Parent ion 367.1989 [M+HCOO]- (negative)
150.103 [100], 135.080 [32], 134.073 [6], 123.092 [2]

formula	C16H26N4O3
fragments	150.103 C8H12N3-, 134.073 C7H8N3-
smiles	CC(C)(C)c1ncc(NC(=O)NCC2(CCO)CCOC2)cn1
name	1-(2-tert-butylpyrimidin-5-yl)-3-{[3-(2-hydroxyethyl)oxolan-3-yl]methyl}urea
instrument	Bruker timsTOF Pro 2
collision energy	60 eV
ccs	275.7
